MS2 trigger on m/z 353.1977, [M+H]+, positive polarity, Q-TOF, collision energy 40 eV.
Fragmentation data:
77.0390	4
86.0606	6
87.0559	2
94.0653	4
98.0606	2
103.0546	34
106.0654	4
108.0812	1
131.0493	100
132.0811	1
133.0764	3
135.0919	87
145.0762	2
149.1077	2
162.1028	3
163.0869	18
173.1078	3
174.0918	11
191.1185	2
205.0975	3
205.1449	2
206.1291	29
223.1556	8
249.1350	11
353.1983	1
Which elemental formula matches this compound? C20H24N4O2
Proposed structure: Cn1ncc2c1CC(C(=O)N1CCNC(=O)CC1c1ccccc1)CC2
